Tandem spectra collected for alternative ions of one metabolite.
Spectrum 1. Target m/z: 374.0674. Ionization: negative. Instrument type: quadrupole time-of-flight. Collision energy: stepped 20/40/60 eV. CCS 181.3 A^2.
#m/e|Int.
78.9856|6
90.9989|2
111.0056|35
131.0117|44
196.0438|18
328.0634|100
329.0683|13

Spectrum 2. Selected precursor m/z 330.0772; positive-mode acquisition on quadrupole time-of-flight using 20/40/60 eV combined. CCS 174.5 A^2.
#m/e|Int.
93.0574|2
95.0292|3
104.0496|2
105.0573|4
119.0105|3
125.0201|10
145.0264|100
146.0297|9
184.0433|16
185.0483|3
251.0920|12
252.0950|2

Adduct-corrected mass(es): 329.0692 from 374.0674 as [M+HCOO]-, 329.0699 from 330.0772 as [M+H]+.
{"formula": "C15H14F3NO2S", "fragments": "from the [M+HCOO]- precursor, 328.0634 C15H13F3NO2S-; 196.0438 C9H10NO2S-; 131.0117 C6H2F3-; 111.0056 C6HF2-; 78.9856 CH3O2S-", "smiles": "Cc1ccc(NCc2cc(F)c(F)c(F)c2)cc1S(C)(=O)=O", "name": "3-methanesulfonyl-4-methyl-N-[(3,4,5-trifluorophenyl)methyl]aniline"}
